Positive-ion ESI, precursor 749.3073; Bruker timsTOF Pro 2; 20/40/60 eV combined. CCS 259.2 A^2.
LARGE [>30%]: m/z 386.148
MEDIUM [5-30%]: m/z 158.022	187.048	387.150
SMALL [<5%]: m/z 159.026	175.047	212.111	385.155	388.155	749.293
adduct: [2M+Na]+
formula: C21H21N3O3
smiles: COc1ccc2[nH]cc(C3=CCN(C(=O)c4ccc(C)[nH]c4=O)CC3)c2c1
name: 3-[4-(5-methoxy-1H-indol-3-yl)-1,2,3,6-tetrahydropyridine-1-carbonyl]-6-methyl-1,2-dihydropyridin-2-one
